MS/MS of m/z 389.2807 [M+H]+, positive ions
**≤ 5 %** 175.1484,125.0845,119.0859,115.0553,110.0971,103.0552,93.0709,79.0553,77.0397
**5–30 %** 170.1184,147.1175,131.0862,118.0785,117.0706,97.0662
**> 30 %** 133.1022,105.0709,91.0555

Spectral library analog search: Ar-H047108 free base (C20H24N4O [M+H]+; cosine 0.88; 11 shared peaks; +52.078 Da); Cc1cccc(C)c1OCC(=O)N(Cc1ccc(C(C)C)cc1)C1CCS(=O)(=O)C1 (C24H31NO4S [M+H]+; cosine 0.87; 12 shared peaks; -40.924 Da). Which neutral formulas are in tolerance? C21H41O4P (-2.1 ppm), C23H36N2O3 (+2.1 ppm), C18H36F4N2O2 (+5.5 ppm), C16H33FN8O2 (+6.1 ppm); 21 CHNOPSFCl formulas within 10 ppm. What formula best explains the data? C23H36N2O3. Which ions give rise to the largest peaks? 170.1184 C9H16NO2+, 133.1022 C10H13+, 105.0709 C8H9+, 97.0662 C6H9O+, 91.0555 C7H7+. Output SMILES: CC(C)c1ccc(C(NC(=O)CN2CCOC3(CCOCC3)C2)C(C)C)cc1. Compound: 2-{1,9-dioxa-4-azaspiro[5.5]undecan-4-yl}-N-{2-methyl-1-[4-(propan-2-yl)phenyl]propyl}acetamide. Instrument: Bruker timsTOF Pro 2. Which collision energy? 60 eV. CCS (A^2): 204.7.
